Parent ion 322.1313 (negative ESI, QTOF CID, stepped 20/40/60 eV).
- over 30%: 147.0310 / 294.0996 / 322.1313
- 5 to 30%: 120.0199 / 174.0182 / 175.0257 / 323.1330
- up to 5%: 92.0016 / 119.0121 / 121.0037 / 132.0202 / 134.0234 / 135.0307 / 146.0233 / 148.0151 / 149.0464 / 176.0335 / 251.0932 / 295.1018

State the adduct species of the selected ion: [M-H]-
Molecular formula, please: C17H17N5O2
Connectivity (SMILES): c1(C2(NC(=O)Cn3[nH]cc4c(=O)ncnc3-4)CCC2)ccccc1
